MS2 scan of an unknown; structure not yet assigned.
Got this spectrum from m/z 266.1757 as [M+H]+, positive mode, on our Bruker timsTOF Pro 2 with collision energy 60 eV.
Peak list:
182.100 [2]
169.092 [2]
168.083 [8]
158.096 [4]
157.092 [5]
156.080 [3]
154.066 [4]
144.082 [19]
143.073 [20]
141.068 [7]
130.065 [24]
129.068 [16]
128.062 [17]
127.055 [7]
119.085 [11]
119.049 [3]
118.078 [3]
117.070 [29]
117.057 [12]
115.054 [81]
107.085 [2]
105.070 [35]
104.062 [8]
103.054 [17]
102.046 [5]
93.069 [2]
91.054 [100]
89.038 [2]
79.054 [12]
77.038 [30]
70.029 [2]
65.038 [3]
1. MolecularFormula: C15H23NO3
2. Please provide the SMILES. COC(CN1CCOC(c2ccccc2C)C1)OC
